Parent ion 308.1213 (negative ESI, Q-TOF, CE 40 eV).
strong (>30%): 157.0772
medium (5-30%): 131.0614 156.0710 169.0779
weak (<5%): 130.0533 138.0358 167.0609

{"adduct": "[M-H]-", "formula": "C18H16FN3O", "smiles": "O=C(c1cccc(F)c1)N1CCCC1c1nc2ccccc2[nH]1"}
